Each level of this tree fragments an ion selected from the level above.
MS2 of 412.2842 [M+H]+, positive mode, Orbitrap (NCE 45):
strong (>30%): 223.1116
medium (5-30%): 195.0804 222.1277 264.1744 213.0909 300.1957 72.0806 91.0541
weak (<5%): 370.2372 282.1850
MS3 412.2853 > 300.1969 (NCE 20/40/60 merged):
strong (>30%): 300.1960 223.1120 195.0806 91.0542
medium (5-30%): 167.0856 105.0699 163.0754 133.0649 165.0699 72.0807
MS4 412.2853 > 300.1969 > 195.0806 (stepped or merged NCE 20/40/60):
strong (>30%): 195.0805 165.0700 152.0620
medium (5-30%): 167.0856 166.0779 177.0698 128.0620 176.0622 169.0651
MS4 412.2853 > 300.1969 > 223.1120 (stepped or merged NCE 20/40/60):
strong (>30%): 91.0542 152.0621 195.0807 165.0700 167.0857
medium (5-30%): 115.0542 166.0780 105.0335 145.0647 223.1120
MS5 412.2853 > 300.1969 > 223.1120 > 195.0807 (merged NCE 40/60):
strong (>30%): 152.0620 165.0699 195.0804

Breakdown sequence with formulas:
C26H38NO3+ -(C7H12O)-> C19H26NO2+ -(C5H15NO)-> C14H11O+
C26H38NO3+ -(C7H12O)-> C19H26NO2+ -(C3H11NO)-> C16H15O+ -(C2H4)-> C14H11O+
1. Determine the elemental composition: C26H37NO3
2. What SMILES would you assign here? CC(C)C(=O)Oc1ccc(CO)cc1C(CCN(C(C)C)C(C)C)c1ccccc1
3. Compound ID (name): Fesoterodine
